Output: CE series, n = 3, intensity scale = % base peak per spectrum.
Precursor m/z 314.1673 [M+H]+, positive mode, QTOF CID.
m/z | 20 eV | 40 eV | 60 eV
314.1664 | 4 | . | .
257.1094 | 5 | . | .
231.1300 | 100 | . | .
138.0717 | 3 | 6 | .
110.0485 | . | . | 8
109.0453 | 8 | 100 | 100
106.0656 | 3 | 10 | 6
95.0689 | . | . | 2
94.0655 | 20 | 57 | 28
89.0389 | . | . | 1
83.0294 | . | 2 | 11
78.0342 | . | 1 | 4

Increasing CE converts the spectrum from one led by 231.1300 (C14H16FN2+) to one led by 109.0453 (C7H6F+).
1. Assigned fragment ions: 231.1300 C14H16FN2+; 109.0453 C7H6F+; 94.0655 C6H8N+
2. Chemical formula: C18H20FN3O
3. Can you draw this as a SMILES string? O=C(NC1CC1)N(CCc1ccccn1)Cc1ccc(F)cc1
